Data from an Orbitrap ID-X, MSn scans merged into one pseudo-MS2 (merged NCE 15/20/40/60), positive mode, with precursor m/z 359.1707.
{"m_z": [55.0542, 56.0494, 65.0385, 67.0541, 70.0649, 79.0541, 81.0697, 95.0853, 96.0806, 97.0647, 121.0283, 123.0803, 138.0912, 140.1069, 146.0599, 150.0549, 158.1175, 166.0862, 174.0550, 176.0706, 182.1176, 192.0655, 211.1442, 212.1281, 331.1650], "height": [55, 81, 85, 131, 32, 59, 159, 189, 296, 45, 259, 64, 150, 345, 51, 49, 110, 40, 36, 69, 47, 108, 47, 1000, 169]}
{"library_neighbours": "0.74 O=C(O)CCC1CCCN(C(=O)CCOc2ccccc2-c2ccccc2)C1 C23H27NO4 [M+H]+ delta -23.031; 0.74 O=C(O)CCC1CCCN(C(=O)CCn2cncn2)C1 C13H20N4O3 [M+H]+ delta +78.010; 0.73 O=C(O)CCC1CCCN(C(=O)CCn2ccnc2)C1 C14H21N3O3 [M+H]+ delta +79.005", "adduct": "[M+H]+", "candidate_formulas": "C18H22N4O4 (-1.9 ppm), C10H24ClFN8O3 (-2.7 ppm), C15H31FO4S2 (-3.8 ppm), C16H21F3N4O2 (+4.9 ppm); 33 CHNOPSFCl formulas within 5 ppm", "formula": "C18H22N4O4", "groups": "carboxylic acid, amide, benzene ring, piperidine", "smiles": "n1nc2ccccc2c(=O)n1CCC(=O)N1CCCC(CCC(=O)O)C1"}
